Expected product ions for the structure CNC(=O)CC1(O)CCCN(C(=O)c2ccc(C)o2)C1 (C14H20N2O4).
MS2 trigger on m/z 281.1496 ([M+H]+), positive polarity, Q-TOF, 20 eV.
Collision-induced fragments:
{"MZ": [263.1395,109.0287,181.0978,281.1501,199.1081,138.0918,232.0977,245.1293,155.1186,137.1077,204.1025,126.0914],
 "int": [1000,401,336,301,242,201,165,140,115,106,85,71]}
